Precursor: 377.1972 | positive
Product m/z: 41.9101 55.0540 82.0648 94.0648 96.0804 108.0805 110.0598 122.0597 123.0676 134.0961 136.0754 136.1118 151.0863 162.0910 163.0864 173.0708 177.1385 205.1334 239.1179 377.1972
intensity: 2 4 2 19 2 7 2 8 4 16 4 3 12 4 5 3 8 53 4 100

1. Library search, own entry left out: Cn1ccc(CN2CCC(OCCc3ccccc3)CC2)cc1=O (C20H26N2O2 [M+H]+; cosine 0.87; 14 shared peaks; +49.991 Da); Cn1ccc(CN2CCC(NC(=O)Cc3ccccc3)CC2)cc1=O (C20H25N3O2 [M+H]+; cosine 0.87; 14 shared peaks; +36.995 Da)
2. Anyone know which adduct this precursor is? [M+H]+
3. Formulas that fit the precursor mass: C22H24N4O2 (0.0 ppm), C15H30F2O8 (-2.5 ppm), C19H25FN4O3 (-3.0 ppm), C18H33Cl2F3 (-3.2 ppm); 35 CHNOPSFCl formulas within 5 ppm
4. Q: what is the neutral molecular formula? C22H24N4O2
5. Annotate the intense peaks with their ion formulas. 205.1334 C12H17N2O+, 177.1385 C11H17N2+, 151.0863 C8H11N2O+, 122.0597 C7H8NO+, 94.0648 C6H8N+
6. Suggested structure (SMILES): Cn1ccc(CN2CCC(n3nc(-c4ccccc4)ccc3=O)CC2)cc1=O
7. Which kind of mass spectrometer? Orbitrap ID-X
8. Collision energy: NCE 20/45/60 merged
